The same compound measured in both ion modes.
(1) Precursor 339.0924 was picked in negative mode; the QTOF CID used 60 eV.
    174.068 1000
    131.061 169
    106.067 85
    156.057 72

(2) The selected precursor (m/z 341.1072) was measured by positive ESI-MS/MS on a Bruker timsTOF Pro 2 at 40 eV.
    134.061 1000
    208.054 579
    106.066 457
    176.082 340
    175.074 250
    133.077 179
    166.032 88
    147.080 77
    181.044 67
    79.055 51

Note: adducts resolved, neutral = 340.0997 from 339.0924 as [M-H]-; 340.0999 from 341.1072 as [M+H]+.
{"formula": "C17H16N4O2S", "fragments": "from the [M-H]- precursor, 131.061 C8H7N2-, 106.067 C7H8N-", "smiles": "c1(NC(=O)c2ccc(C)nc2C)nc(-c2ccc(OC)cc2)ns1"}
